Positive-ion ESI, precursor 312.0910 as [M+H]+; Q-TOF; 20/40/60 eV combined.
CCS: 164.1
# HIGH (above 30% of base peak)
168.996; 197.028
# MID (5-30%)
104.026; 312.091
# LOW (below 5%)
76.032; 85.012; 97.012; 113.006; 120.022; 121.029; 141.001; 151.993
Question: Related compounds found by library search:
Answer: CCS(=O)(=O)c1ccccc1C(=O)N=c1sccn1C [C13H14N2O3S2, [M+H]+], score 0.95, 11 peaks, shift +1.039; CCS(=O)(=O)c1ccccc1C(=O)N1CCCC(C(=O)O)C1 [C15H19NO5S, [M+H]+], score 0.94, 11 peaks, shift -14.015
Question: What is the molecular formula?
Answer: C14H17NO5S
Question: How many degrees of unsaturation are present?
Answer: 7
Question: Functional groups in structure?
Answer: carboxylic acid, amide, sulfone, benzene ring, pyrrolidine
Question: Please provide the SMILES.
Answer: CCS(=O)(=O)c1ccccc1C(=O)N1CCC(C(=O)O)C1
